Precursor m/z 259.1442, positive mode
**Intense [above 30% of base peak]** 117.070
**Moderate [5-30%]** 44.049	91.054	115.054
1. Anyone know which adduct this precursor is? [M+H]+
2. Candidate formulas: C6H20FN6O2P (-0.1 ppm), C15H18N2O2 (+0.4 ppm), C7H20ClFN6O (-0.7 ppm), C8H18N8S (-2.3 ppm); 8 CHNOPSFCl formulas within 5 ppm
3. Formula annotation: C15H18N2O2
4. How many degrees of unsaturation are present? 8
5. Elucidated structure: O=C1CN(C(=O)C2Cc3ccccc3C2)CCCN1
6. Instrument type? Orbitrap ID-X
7. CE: NCE 60
